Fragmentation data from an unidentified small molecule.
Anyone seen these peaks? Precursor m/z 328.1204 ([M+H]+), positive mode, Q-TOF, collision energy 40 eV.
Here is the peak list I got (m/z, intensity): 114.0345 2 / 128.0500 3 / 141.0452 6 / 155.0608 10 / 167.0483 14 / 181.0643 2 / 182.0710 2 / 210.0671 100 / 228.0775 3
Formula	C19H13N5O
Smiles	Cc1cc(-c2nc(-c3ccccc3)no2)nn1-c1cccc(C#N)c1
Name	3-[5-methyl-3-(3-phenyl-1,2,4-oxadiazol-5-yl)-1H-pyrazol-1-yl]benzonitrile
